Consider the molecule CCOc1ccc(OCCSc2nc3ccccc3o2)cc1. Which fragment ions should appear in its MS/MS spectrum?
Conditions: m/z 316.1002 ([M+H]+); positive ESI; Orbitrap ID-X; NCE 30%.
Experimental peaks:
MAJOR: 178.032. MODERATE: 150.001 / 137.060 / 165.091. MINOR: 109.065 / 152.017 / 109.028 / 316.098 / 81.070 / 119.049 / 91.054.
